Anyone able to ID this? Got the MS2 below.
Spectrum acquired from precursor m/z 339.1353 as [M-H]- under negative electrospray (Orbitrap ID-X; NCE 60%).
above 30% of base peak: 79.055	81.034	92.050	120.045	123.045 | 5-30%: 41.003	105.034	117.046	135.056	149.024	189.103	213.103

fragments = 123.045 C7H7O2-; 81.034 C5H5O-; 79.055 C6H7-
formula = C19H20N2O4
rdbe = 11
groups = amide; benzene ring; pyrrolidine
smiles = Cc1cc(=O)oc(C)c1C(=O)Nc1ccccc1C(=O)N1CCCC1
